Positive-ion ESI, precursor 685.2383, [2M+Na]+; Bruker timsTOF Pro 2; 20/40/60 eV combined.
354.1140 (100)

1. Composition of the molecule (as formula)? C18H21NO3S
